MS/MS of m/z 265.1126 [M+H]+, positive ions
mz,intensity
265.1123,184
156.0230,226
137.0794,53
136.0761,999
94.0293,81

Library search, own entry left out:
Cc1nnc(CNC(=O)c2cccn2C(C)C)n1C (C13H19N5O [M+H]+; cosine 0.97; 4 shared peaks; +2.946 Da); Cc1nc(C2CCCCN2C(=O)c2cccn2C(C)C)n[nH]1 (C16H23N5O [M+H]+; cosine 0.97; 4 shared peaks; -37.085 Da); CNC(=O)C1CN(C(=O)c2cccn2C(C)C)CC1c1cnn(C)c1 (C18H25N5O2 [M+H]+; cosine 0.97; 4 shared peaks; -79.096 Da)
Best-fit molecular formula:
C12H16N4OS
Formula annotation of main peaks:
156.0230 C5H6N3OS+; 136.0761 C8H10NO+; 94.0293 C5H4NO+
What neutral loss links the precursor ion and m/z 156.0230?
C7H11N
What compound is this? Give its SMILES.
CCc1nnc(NC(=O)c2cccn2C(C)C)s1
Known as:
N-(5-ethyl-1,3,4-thiadiazol-2-yl)-1-(propan-2-yl)-1H-pyrrole-2-carboxamide
Instrument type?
Bruker timsTOF Pro 2
CE:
20 eV
CCS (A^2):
163.8
